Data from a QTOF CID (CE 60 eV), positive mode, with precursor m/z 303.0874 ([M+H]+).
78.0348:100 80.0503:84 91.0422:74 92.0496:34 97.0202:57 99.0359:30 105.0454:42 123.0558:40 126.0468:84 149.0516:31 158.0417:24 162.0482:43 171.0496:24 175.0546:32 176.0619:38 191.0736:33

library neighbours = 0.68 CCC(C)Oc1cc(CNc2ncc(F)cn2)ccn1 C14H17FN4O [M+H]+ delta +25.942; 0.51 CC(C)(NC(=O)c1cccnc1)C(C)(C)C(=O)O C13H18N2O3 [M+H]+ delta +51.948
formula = C12H10F4N4O
smiles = Fc1cnc(NCc2ccnc(OCC(F)(F)F)c2)nc1
